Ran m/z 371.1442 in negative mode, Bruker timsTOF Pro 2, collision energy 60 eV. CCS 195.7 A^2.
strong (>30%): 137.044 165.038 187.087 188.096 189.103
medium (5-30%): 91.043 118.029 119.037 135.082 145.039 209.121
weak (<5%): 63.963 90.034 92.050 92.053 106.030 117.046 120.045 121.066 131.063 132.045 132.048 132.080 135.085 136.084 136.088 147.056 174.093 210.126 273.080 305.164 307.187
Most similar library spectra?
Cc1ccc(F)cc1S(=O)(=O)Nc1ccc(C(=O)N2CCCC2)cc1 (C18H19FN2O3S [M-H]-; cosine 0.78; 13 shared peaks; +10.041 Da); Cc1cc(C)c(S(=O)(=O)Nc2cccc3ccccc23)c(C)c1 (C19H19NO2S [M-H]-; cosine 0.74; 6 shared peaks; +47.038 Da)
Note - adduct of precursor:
[M-H]-
Candidate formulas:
C20H24N2O3S (+1.9 ppm), C17H28N2O3S2 (-7.1 ppm), C13H25FN2O9 (-7.9 ppm), C15H28ClF2N2O2P (-8.1 ppm), C14H29O9P (-9.3 ppm); 95 CHNOPSFCl formulas within 10 ppm
Molecular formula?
C20H24N2O3S
RDBE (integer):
10
Tentative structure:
Cc1cc(C)c(S(=O)(=O)Nc2ccc(C(=O)N3CCCC3)cc2)c(C)c1
